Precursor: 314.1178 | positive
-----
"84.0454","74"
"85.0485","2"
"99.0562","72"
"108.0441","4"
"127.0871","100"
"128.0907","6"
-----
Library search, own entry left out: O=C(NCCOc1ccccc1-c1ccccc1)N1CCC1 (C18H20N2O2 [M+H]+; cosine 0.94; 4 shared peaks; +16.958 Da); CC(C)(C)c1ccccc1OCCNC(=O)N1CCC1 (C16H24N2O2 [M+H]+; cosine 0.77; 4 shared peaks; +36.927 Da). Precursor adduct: [M+H]+. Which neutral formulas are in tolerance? C13H19N3O4S (+2.9 ppm), C10H18ClF2N5O2 (-3.8 ppm), C11H21FNO6P (+4.7 ppm); 46 CHNOPSFCl formulas within 10 ppm. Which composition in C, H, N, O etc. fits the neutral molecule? C13H19N3O4S. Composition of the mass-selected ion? C13H20N3O4S+. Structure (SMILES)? C(CNC(=O)N1CCC1)Oc1ccc(NS(C)(=O)=O)cc1. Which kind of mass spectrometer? Bruker timsTOF Pro 2. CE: 40 eV.
